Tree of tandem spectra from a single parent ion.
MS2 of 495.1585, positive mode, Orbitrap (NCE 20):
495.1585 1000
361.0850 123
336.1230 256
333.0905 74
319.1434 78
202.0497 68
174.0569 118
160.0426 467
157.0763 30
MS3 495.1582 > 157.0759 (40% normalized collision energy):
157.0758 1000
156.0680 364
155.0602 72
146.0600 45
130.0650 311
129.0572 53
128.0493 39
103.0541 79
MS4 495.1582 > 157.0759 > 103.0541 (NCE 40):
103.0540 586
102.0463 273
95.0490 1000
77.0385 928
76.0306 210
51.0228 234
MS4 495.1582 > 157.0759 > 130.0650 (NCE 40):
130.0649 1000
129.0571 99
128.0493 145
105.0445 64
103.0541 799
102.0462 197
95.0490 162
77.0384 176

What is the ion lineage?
C26H27N2O6S+ -(C16H18O6S)-> C10H9N2+ -(C2H2N2)-> C8H7+
C26H27N2O6S+ -(C16H18O6S)-> C10H9N2+ -(CHN)-> C9H8N+
{"adduct": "[M+H]+", "formula": "C26H26N2O6S", "smiles": "CC1(C)SC2C(NC(=O)C(C(=O)Oc3ccc4c(c3)CCC4)c3ccccc3)C(=O)N2C1C(=O)O", "name": "Carindacillin"}
